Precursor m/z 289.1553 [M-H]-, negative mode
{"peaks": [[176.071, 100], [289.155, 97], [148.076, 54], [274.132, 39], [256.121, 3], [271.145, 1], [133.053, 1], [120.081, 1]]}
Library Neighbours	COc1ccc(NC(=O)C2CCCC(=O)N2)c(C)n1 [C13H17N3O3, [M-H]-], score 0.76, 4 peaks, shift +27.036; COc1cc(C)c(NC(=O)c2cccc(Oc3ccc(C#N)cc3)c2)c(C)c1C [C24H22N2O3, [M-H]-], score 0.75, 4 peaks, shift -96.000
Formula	C16H22N2O3
Precursor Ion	C16H21N2O3-
Fragments	274.132 C15H18N2O3-, 176.071 C10H10NO2-, 148.076 C9H10NO-
Smiles	COc1cc(C)c(NC(=O)C2CCCC(=O)N2)c(C)c1C
Instrument	Orbitrap ID-X
Collision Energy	merged NCE 20/30/60
